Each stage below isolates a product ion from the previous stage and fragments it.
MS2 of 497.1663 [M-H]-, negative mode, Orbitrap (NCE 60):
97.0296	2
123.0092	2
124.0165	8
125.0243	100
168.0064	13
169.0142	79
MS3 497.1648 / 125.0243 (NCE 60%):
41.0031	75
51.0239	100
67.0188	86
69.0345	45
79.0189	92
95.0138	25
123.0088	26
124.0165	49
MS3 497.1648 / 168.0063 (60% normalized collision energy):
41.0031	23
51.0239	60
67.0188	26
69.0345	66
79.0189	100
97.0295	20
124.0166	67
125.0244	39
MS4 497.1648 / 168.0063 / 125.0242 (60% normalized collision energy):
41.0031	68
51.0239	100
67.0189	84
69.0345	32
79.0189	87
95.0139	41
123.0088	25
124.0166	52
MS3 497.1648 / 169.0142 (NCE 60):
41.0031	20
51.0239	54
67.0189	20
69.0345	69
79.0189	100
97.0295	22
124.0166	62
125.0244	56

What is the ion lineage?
C23H29O12-, minus C17H24O9 gives C6H5O3-
C23H29O12-, minus C16H25O7 gives C7H4O5-
C23H29O12-, minus C16H24O7 gives C7H5O5-
Question: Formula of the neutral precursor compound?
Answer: C23H30O12
Question: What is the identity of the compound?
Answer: cypellocarpin A
Question: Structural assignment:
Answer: CC(C)(O)C1CC=C(C(=O)OCC2OC(Oc3cc(C(=O)O)cc(O)c3O)C(O)C(O)C2O)CC1
Question: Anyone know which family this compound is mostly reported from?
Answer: Myrtaceae
